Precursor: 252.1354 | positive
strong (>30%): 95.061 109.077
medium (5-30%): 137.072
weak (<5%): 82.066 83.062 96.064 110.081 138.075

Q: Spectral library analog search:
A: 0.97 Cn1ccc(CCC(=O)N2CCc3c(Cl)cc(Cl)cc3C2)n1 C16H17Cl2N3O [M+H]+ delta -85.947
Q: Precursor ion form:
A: [M+H]+
Q: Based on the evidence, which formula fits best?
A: C12H17N3O3
Q: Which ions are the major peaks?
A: 137.072 C7H9N2O+; 109.077 C6H9N2+; 95.061 C5H7N2+
Q: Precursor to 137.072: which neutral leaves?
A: C5H9NO2
Q: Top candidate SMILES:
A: C1CCC(C(=O)O)N1C(=O)CCc1ccn(C)n1
Q: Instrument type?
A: Bruker timsTOF Pro 2
Q: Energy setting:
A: 40 eV
